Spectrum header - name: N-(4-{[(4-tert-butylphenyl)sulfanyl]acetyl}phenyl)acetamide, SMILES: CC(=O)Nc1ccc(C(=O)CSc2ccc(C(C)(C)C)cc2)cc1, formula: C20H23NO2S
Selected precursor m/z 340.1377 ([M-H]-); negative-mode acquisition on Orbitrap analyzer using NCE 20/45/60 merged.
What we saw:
strong (>30%): 340.1374 147.0681 [C9H9NO-] 160.0395 [C9H6NO2-]
medium (5-30%): 165.0734 [C10H13S-] 175.0629 [C10H9NO2-] 133.0525 [C8H7NO-] 132.0447 [C8H6NO-]
weak (<5%): 149.0468 [C8H7NO2-] 92.0499 [C6H6N-]
